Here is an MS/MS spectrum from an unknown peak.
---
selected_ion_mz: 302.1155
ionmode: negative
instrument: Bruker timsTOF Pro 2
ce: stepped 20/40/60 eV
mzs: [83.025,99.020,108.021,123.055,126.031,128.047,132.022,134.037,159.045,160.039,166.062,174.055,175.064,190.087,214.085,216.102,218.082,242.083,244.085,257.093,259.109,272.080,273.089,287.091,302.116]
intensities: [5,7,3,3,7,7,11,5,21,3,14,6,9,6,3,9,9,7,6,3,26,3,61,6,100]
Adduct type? [M-H]-
Elemental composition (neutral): C15H17N3O4
Structural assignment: O=C1NCC(C(=O)NC(C)c2cc3cccc(OC)c3o2)N1
